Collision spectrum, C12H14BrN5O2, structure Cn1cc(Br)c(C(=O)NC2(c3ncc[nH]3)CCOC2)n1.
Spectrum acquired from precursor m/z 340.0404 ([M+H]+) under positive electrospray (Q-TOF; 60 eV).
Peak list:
# Product m/z, Rel. Int., label
81.046, 9, C4H5N2+
107.062, 15, C6H7N2+
108.069, 12, C6H8N2+
109.040, 9, C5H5N2O+
109.077, 32, C6H9N2+
119.062, 9, C7H7N2+
137.072, 17, C7H9N2O+
186.951, 100, C5H4BrN2O+
Ion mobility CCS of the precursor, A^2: 169.2
